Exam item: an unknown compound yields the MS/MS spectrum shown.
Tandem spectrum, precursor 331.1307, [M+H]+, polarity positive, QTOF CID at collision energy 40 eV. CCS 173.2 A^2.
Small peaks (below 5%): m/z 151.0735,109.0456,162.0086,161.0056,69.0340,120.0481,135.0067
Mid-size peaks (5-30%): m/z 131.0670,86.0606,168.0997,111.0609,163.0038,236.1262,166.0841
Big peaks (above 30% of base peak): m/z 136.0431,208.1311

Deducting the [M+H]+ adduct from the precursor gives 331.1307 - 1.0073 = 330.1234 Da.
62 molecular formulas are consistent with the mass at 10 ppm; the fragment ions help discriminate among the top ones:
C10H16ClFN10 +0.7 ppm, 99%
C10H15F5N6O +2.0 ppm, 99%
C12H21F3N2O3S +2.8 ppm, 99%
C10H18F4N6S -4.7 ppm, 100%
C12H21F3N2O3S and C10H18F4N6S explain the fragments about equally well. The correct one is C12H21F3N2O3S (+2.8 ppm, RDBE 2).
What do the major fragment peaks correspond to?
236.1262 C11H17F3NO+, loss of CH5NO2S
208.1311 C10H17F3N+, loss of C2H5NO3S
168.0997 C7H13F3N+, loss of C5H9NO3S
166.0841 C7H11F3N+, loss of C5H11NO3S
151.0735 C7H10F3+, loss of C5H12N2O3S
136.0431 C4H10NO2S+, loss of C8H12F3NO
131.0670 C7H9F2+, loss of C5H13FN2O3S
111.0609 C7H8F+, loss of C5H14F2N2O3S
86.0606 C4H8NO+, loss of C8H14F3NO2S
The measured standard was 2-methanesulfonamido-2-methyl-N-[4-(trifluoromethyl)cyclohexyl]propanamide (C12H21F3N2O3S), SMILES CC(C)(NS(C)(=O)=O)C(=O)NC1CCC(C(F)(F)F)CC1.
